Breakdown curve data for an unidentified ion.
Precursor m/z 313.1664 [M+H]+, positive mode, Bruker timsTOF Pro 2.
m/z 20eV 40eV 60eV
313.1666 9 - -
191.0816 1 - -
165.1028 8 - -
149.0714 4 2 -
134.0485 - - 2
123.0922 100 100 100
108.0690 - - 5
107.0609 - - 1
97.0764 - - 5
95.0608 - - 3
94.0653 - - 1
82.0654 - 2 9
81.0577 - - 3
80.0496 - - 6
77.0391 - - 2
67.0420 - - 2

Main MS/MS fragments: 123.0922 C7H11N2+
Top-ranked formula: C17H20N4O2
Write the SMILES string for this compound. Cc1[nH]nc(C)c1C(C)Cc1nc(-c2ccccc2OC)no1
